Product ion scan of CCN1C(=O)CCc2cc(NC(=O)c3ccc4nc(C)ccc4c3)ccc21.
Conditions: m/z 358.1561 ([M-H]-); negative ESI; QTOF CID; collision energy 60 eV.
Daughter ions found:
(133.0399, 10), (142.0670, 12), (157.0408, 68), (171.0557, 9), (186.0415, 8), (187.0518, 86), (300.1144, 100), (328.1080, 9)
